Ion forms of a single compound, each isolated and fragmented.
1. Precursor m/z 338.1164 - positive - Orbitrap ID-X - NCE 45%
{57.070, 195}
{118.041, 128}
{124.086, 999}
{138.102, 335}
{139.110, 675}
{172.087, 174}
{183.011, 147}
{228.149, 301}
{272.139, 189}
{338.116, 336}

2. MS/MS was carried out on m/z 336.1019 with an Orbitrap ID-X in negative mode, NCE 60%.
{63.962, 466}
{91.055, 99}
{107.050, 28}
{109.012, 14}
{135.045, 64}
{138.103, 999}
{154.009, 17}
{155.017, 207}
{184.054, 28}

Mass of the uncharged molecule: 337.1091 from 338.1164 as [M+H]+, 337.1092 from 336.1019 as [M-H]-.
Neutral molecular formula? C15H19N3O4S. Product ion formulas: from the [M-H]- precursor, 155.017 C7H7O2S-, 138.103 C7H12N3-, 135.045 C8H7O2-, 91.055 C7H7-, 63.962 O2S-. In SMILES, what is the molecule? Cc1ccc(S(=O)(=O)Nc2cc(C(C)(C)C)[nH]n2)cc1C(=O)O.
